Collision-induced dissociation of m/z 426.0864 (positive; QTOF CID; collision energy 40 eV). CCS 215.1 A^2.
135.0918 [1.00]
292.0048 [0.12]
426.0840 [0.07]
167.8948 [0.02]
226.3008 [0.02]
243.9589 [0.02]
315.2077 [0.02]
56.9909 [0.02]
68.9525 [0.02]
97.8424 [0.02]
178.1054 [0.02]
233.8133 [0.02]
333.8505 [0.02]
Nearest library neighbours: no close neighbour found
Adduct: [M+Na]+
Molecular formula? C19H19Cl2N5O
Putative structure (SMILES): Cc1ccc(-n2ncc(NC3CCCc4c3cnn4C)c(Cl)c2=O)cc1Cl
